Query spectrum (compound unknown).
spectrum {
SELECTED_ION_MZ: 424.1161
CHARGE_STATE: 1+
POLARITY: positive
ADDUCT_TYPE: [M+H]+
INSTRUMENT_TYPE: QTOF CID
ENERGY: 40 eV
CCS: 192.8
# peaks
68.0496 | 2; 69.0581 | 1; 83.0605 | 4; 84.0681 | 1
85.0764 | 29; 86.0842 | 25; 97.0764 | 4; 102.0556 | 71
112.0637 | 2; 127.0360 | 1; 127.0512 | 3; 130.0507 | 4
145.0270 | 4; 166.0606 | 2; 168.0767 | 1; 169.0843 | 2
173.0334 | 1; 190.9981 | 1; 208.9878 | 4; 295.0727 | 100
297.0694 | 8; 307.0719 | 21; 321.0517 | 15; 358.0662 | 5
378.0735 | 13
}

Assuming [M+H]+, what neutral mass results? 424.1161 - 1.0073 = 423.1088 Da.
Accurate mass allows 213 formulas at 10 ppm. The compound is C16H20F3N3O5S (+2.9 ppm, 7 rings plus double bonds).
Top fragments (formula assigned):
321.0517 C12H12F3N2O3S+, loss of C4H9NO2
307.0719 C12H14F3N2O2S+, loss of C4H7NO3
102.0556 C4H8NO2+, loss of C12H13F3N2O3S
86.0842 C4H10N2+, loss of C12H11F3NO5S
85.0764 C4H9N2+, loss of C12H12F3NO5S
Conclusion: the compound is C(=O)(NCC(=O)N1CCN(S(=O)(=O)c2cccc(C(F)(F)F)c2)CC1)OCC, formula C16H20F3N3O5S.
